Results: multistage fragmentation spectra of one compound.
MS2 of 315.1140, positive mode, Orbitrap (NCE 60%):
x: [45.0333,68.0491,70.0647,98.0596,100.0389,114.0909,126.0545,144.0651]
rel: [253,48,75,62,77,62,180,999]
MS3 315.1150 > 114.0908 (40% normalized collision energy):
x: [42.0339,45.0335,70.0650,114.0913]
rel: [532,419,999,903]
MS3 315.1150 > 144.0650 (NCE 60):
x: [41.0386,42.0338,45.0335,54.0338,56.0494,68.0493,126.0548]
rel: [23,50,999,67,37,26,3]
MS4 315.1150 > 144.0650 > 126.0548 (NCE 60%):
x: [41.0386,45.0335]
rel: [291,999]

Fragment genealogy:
C14H17F2N2O4+ -(C8H5F2NO3)-> C6H12NO+
C14H17F2N2O4+ -(C8H7F2NO)-> C6H10NO3+ -(H2O)-> C6H8NO2+
- Determine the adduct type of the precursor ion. [M+H]+
- Candidate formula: C14H16F2N2O4
- Structure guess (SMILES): O=C(CC(C(=O)O)N1CCOCC1)Nc1ccc(F)cc1F
- Chemical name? 4-((2,4-difluorophenyl)amino)-2-morpholino-4-oxobutanoic acid
